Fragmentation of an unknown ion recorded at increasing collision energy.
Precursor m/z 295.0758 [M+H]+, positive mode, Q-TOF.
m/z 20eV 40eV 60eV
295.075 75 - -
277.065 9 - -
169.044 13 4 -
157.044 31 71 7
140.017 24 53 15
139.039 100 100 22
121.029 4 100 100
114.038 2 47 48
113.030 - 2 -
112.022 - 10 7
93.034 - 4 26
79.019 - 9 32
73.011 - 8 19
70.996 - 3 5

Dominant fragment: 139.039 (C7H7O3+) at low energy, 121.029 (C7H5O2+) at high energy.
1. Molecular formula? C13H14N2O4S
2. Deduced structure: c1(C)nc(C)c(C(=O)NCc2cc(C(=O)O)c(C)o2)s1
